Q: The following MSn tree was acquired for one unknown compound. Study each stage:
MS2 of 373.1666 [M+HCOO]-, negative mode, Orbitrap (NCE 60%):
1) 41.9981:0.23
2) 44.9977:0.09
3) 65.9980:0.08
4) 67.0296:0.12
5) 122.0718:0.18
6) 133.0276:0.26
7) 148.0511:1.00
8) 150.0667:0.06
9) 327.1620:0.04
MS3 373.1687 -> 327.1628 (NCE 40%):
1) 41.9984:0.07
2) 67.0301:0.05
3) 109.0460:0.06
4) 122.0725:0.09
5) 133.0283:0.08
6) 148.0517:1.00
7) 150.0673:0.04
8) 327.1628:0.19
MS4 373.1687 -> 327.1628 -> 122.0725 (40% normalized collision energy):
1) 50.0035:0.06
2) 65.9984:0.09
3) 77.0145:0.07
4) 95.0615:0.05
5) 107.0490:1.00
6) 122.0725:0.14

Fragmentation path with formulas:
C19H22FN4O3- -(CH2O2)-> C18H20FN4O- -(C12H12FNO)-> C6H8N3-
Give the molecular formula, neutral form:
C18H21FN4O
Best-matching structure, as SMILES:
C1CC(Cc2ccc(F)cc2)CN1C(=O)Nc1cnc(CC)nc1
